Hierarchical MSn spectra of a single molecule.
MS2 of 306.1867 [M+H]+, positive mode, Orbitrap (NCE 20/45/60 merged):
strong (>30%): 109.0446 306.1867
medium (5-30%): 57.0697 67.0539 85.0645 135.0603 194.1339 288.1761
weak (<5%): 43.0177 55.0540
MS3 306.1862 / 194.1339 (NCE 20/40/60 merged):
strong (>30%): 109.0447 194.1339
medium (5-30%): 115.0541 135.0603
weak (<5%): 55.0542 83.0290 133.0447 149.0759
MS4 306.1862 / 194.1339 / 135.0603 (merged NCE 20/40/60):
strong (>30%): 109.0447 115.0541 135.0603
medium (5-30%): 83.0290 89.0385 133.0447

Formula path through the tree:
C18H25FNO2+, minus C6H8O2 gives C12H17FN+, minus C3H9N gives C9H8F+
What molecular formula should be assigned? C18H24FNO2
Tentative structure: O=C(C1CCOCC1)N1CCCCC(c2ccc(F)cc2)C1
